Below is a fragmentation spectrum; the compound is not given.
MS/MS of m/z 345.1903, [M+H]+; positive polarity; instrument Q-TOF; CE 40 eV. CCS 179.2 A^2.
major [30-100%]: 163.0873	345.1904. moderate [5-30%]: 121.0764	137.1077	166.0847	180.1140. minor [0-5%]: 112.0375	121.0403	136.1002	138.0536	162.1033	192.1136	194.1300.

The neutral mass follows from [M+H]+ as 345.1903 - 1.0073 = 344.1830 Da.
10 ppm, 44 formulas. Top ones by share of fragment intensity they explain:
C16H23F3N4O +1.8 ppm, 100%
C14H20N10O +2.5 ppm, 100%
C18H24N4O3 -5.3 ppm, 100%
The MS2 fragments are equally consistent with C16H23F3N4O and with C14H20N10O; C16H23F3N4O is the formula (+1.8 ppm, RDBE 6).
Observed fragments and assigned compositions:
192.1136 C10H14N3O+, loss of C6H10F3N
180.1140 C9H14N3O+, loss of C7H10F3N
166.0847 C7H11F3N+, loss of C9H13N3O
163.0873 C9H11N2O+, loss of C7H13F3N2
137.1077 C8H13N2+, loss of C8H11F3N2O
121.0764 C7H9N2+, loss of C9H15F3N2O
112.0375 C3H5F3N+, loss of C13H19N3O
Substructure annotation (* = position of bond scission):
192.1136 *CNC(=O)c1cnc2n1CCCCC2
180.1140 *NC(=O)c1cnc2n1CCCCC2
166.0847 *CC1CCCN1CC(F)(F)F
163.0873 *C(=O)c1cnc2n1CCCCC2
The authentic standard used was N-{[1-(2,2,2-trifluoroethyl)pyrrolidin-2-yl]methyl}-5H,6H,7H,8H,9H-imidazo[1,2-a]azepine-3-carboxamide, C16H23F3N4O, SMILES O=C(NCC1CCCN1CC(F)(F)F)c1cnc2n1CCCCC2.
Stereochemistry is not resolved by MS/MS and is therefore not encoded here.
